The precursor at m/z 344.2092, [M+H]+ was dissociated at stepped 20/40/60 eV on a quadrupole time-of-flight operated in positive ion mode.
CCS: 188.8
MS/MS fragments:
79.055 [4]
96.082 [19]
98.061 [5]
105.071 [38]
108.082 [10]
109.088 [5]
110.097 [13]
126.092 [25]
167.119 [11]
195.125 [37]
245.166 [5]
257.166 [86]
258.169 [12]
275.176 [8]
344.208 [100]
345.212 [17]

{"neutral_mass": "343.2008", "precursor_ion": "C18H26N5O2+", "fragments": "257.166 C16H21N2O+; 195.125 C9H15N4O+; 126.092 C7H12NO+; 105.071 C8H9+; 96.082 C6H10N+", "formula": "C18H25N5O2", "rdbe": "9", "groups": "amide, alcohol, tertiary amine, benzene ring, piperidine", "smiles": "Cc1cccc(CNC(=O)CN2CCCC(O)(Cn3ccnn3)C2)c1"}
